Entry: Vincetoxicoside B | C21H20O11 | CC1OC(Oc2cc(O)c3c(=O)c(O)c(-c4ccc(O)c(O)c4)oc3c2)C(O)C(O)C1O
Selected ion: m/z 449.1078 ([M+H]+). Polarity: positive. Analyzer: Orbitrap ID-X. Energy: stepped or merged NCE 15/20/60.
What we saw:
strong (>30%): 303.050
medium (5-30%): 153.018 229.049 257.044 449.108
weak (<5%): 137.023 165.018 285.039
